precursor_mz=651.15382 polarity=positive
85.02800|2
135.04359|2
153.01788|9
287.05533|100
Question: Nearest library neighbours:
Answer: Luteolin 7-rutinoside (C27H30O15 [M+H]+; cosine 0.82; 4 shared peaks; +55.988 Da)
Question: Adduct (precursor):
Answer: [M+H]+
Question: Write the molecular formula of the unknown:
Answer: C29H30O17
Question: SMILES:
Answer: CC(=O)OC1C(O)C(C)OC(OC2C(Oc3cc(O)c4c(=O)cc(-c5ccc(O)c(O)c5)oc4c3)OC(C(=O)O)C(O)C2O)C1O
Question: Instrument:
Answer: Orbitrap ID-X
Question: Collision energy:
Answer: NCE 60%
